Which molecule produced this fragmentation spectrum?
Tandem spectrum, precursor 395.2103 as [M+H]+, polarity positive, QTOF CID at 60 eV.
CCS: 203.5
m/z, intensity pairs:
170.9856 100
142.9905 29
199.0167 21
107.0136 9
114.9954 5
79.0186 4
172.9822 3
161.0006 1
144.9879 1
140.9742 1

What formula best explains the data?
C21H31ClN2O3
What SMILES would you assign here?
CCCOc1c(Cl)cc(C(=O)N2CCC(C3CCNC3)CC2)cc1OCC
